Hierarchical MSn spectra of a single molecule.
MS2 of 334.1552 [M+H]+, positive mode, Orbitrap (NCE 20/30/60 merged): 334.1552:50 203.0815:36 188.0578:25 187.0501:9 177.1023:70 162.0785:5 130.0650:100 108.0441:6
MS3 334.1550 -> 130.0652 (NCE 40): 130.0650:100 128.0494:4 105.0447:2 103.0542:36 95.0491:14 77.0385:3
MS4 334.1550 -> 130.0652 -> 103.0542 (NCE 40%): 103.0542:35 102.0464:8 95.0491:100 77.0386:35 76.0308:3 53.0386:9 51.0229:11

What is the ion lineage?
C20H20N3O2+ -(C11H12N2O2)-> C9H8N+ -(CHN)-> C8H7+
1. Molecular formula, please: C20H19N3O2
2. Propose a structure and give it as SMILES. CC(C)c1nc2cc(NC(=O)Cc3c[nH]c4ccccc34)ccc2o1
